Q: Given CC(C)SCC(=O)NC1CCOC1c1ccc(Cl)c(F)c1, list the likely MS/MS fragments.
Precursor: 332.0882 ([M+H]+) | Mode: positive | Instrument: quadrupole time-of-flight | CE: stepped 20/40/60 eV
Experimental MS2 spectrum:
#Ion m/z,int,assignment
89.0424,6,C4H9S+
133.0453,5,C9H6F+
134.0550,12,
135.0540,3,
143.0065,44,C7H5ClF+
146.0534,15,C10H7F+
148.0563,5,C9H7FN+
156.0015,4,C7H4ClFN+
156.9856,4,C7H3ClFO+
162.0716,5,C10H9FN+
163.0796,10,
169.0220,5,C9H7ClF+
181.0221,8,C10H7ClF+
186.0486,17,C9H10ClFN+
198.0487,52,C10H10ClFN+
199.0372,21,
216.0594,100,C10H12ClFNO+
290.0416,5,C12H14ClFNO2S+
314.0783,5,C15H18ClFNOS+
332.0889,35,C15H20ClFNO2S+
CCS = 176.6
